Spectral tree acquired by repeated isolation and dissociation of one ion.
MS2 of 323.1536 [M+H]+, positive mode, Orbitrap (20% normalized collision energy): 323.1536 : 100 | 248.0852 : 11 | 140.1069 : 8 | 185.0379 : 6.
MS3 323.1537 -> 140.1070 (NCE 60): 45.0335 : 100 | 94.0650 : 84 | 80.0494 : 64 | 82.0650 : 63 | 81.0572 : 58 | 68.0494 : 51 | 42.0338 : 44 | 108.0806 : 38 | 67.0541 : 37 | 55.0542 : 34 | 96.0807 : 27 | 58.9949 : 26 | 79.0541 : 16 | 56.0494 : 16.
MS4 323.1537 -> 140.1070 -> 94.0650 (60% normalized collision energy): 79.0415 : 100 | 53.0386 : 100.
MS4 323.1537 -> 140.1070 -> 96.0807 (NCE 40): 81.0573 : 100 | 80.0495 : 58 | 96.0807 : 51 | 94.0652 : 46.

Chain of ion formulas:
C15H23N4O2S+ -(C7H9N3OS)-> C8H14NO+ -(C2H6O)-> C6H8N+
C15H23N4O2S+ -(C7H9N3OS)-> C8H14NO+ -(C2H4O)-> C6H10N+
Formula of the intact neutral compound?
C15H22N4O2S
Translate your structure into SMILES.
CN1CCOC2CCN(C(=O)c3csc(NC4CC4)n3)CC21
